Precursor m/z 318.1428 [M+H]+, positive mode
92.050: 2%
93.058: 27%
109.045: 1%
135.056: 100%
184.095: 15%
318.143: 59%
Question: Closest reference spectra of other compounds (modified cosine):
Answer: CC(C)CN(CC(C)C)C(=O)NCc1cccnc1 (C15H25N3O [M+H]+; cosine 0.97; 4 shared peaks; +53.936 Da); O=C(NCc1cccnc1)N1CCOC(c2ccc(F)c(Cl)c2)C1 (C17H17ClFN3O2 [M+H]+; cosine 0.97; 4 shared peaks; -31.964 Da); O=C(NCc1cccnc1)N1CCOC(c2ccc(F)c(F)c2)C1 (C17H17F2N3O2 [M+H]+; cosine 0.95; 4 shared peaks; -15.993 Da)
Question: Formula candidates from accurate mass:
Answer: C16H22ClF2NO (-0.9 ppm), C14H18F3N3O2 (+1.3 ppm), C9H21F2N5O3S (+7.0 ppm); 38 CHNOPSFCl formulas within 10 ppm
Question: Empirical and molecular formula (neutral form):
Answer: C14H18F3N3O2
Question: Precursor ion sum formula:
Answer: C14H19F3N3O2+
Question: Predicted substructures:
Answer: alcohol; urea; pyridine; piperidine; trifluoromethyl
Question: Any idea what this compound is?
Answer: N-[(pyridin-3-yl)methyl]-4-(2,2,2-trifluoro-1-hydroxyethyl)piperidine-1-carboxamide
Question: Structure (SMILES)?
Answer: O=C(NCc1cccnc1)N1CCC(C(O)C(F)(F)F)CC1
Question: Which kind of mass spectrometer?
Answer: Bruker timsTOF Pro 2
Question: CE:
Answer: stepped 20/40/60 eV
Question: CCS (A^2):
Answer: 176.3
